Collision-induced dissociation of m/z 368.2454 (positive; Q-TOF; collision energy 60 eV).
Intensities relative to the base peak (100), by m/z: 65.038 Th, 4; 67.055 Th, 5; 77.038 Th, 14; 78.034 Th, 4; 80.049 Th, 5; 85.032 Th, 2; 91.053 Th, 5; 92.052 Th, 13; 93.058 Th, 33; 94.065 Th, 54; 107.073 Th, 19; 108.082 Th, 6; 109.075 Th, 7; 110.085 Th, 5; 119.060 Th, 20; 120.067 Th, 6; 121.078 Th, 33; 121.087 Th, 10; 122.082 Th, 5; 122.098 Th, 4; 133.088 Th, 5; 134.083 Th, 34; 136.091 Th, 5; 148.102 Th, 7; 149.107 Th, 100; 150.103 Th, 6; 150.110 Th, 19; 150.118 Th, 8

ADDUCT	[M+H]+
FORMULA	C21H29N5O
NAME	1-({6-[ethyl(methyl)amino]pyridin-3-yl}methyl)-N-(5-methylpyridin-2-yl)piperidine-4-carboxamide
SMILES	CCN(C)c1ccc(CN2CCC(C(=O)Nc3ccc(C)cn3)CC2)cn1
